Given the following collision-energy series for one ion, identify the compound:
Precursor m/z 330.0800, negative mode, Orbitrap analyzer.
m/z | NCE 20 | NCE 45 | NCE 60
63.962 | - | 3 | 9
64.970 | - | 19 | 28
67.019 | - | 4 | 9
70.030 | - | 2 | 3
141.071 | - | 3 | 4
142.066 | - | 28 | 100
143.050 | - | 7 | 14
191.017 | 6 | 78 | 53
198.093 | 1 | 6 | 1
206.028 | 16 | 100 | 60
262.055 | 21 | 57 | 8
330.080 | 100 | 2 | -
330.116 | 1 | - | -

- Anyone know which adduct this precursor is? [M-H]-
- Fragment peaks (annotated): 262.055 C13H12NO3S-, 206.028 C10H8NO2S-, 191.017 C10H7O2S-, 64.970 HO2S-
- Neutral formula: C17H17NO4S
- Translate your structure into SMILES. CC(O)(CNS(=O)(=O)c1cccc2ccccc12)c1ccco1
